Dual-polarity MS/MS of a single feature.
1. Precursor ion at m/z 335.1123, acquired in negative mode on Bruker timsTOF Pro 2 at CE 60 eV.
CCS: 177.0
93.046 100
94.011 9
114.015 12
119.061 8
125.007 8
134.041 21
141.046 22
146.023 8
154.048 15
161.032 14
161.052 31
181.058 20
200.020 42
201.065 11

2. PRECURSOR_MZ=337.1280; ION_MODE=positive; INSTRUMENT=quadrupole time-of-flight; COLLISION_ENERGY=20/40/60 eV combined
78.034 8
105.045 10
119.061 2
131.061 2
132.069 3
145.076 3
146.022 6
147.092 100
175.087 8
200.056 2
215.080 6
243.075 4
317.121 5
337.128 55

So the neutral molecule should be 336.1196 from 335.1123 as [M-H]-; 336.1207 from 337.1280 as [M+H]+.
- Top-ranked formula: C16H15F3N4O
- Annotate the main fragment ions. from the [M-H]- precursor, 200.020 C8H3F3N2O-; 181.058 C9H7F2N2-; 161.052 C9H6FN2-; 141.046 C9H5N2-; 93.046 C5H5N2-
- Annotation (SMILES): O=C1C(Nc2ccc(C(F)(F)F)cn2)CCCN1c1cccnc1
